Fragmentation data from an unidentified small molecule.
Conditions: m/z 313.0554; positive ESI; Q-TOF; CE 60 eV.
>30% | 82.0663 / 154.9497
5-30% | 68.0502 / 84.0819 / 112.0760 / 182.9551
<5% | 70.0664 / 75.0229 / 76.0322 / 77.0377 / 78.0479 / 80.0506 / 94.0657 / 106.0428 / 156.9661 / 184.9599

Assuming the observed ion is [M+H]+, M is 313.0554 - 1.0073 = 312.0481 Da.
Allowing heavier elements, C13H17BrN2O2 fits at +2.5 ppm (RDBE 6).
With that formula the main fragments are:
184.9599 C7H6BrO+, loss of C6H12N2O
156.9661 C6H6Br+, loss of C7H12N2O2
154.9497 C6H4Br+, loss of C7H14N2O2
112.0760 C6H10NO+, loss of C7H8BrNO
84.0819 C5H10N+, loss of C8H8BrNO2
82.0663 C5H8N+, loss of C8H10BrNO2
76.0322 C6H4+, loss of C7H14BrN2O2
70.0664 C4H8N+, loss of C9H10BrNO2; pyrrolinium (proline/pyrrolidine immonium)
68.0502 C4H6N+, loss of C9H12BrNO2
In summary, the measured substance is NCC1CCN(C(=O)COc2cccc(Br)c2)C1, of composition C13H17BrN2O2.
